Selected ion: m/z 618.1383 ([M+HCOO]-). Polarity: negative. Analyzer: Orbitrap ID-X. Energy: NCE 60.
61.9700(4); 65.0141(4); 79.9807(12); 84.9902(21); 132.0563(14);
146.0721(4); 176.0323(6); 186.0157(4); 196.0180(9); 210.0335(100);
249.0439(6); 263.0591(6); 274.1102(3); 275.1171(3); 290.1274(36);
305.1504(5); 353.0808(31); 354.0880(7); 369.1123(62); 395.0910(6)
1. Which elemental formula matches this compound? C25H22F3N7O4S
2. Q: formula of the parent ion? C26H23F3N7O6S-
3. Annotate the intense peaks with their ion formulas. 132.0563 C7H6N3-, 84.9902 CF3O-, 79.9807 H2NO2S-
4. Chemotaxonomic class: Amines
5. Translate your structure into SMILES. CN(c1ccc(NC(=O)Nc2ccc(OC(F)(F)F)cc2)cc1)c1ccnc(Nc2cccc(S(N)(=O)=O)c2)n1
